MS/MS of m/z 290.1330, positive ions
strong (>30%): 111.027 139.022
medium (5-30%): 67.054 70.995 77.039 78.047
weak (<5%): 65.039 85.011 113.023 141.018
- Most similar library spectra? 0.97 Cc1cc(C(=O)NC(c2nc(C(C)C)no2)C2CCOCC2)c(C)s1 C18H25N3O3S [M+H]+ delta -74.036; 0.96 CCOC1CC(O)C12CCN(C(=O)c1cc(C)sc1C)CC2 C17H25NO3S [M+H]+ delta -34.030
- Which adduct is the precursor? [M+H]+
- Neutral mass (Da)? 289.1249
- Formulas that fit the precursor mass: C15H19N3OS (+2.9 ppm), C17H17F2NO (-7.3 ppm), C12H23N3OS2 (-8.8 ppm), C7H18ClF2N7O (+9.6 ppm), C8H20FN3O7 (-9.7 ppm); 27 CHNOPSFCl formulas within 10 ppm
- Which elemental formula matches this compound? C15H19N3OS
- Which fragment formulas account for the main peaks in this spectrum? 67.054 C5H7+; 65.039 C5H5+
- In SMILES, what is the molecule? Cc1cc(C(=O)N2CCCC(n3ccnc3)C2)c(C)s1
- Which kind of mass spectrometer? Bruker timsTOF Pro 2
- Collision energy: 60 eV
- Collision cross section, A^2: 169.0
